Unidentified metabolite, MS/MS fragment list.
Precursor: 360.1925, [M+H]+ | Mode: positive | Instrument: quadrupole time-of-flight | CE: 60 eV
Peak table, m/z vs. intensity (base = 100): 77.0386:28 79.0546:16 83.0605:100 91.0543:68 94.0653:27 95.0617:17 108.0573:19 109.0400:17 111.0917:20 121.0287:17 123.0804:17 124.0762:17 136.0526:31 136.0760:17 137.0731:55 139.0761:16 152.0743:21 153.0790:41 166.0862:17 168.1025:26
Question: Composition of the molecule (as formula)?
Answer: C19H25N3O4
Question: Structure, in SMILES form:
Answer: COc1cc(NC(=O)CCc2nc(C3CCCC3)no2)cc(OC)c1C
